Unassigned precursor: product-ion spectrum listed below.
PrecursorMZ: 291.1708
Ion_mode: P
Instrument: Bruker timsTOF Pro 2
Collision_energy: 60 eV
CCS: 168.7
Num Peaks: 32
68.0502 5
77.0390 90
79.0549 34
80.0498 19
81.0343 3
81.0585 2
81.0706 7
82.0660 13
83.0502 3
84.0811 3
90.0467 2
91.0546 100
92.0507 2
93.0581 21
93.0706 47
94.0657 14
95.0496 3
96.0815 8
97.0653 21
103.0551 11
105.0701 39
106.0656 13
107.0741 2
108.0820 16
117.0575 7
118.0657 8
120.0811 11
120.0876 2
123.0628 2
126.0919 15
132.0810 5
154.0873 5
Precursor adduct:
[M+H]+
Candidate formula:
C16H22N2O3
Contained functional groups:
amide, alcohol, secondary amine, benzene ring, pyrrolidine
Deduced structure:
O=C(NCc1ccccc1CO)C12CCOCC1CNC2
